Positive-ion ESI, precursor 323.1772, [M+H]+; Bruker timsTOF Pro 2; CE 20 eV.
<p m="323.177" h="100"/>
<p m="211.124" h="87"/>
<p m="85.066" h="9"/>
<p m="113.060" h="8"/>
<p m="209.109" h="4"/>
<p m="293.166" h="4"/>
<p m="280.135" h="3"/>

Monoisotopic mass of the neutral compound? 322.1693. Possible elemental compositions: C17H23FN2O3 (+2.0 ppm), C15H25F3N2S (+2.7 ppm), C15H22F4N2O (+9.6 ppm); 28 CHNOPSFCl formulas within 10 ppm. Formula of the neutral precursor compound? C17H23FN2O3. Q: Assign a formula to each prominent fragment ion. 211.124 C11H16FN2O+; 113.060 C6H9O2+; 85.066 C5H9O+. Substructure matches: amide, methoxy, aniline nitrogen, benzene ring, piperazine, aryl fluoride. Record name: 1-(4-fluoro-3-methoxyphenyl)-4-(oxane-3-carbonyl)piperazine. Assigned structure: COc1cc(N2CCN(C(=O)C3CCCOC3)CC2)ccc1F.
